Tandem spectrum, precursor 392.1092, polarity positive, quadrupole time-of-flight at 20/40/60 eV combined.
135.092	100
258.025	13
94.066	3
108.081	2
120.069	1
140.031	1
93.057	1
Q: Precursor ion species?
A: [M+H]+
Q: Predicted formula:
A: C18H16ClF2N5O
Q: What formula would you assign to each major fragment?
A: 258.025 C10H7ClF2N3O+; 94.066 C6H8N+
Q: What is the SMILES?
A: Cn1ncc2c1CCCC2Nc1cnn(-c2ccc(F)cc2F)c(=O)c1Cl
